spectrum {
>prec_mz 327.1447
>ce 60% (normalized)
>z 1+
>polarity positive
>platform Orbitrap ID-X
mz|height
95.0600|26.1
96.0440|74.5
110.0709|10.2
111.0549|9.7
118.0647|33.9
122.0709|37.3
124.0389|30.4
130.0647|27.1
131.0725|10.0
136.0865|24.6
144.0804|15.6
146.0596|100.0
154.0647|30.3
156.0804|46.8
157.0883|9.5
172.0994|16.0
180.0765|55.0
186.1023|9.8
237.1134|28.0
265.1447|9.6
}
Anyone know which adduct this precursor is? [M+H]+. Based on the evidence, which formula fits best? C17H18N4O3. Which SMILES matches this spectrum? Cc1cc(C(=O)O)nc(N2CCCC(C(=O)c3ccccn3)C2)n1.
